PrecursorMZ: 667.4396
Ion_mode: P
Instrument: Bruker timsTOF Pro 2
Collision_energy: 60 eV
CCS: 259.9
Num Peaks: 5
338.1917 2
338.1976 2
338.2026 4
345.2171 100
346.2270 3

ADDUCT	[2M+Na]+
FORMULA	C18H30N2O3
PRECURSOR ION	C36H60N4NaO6+
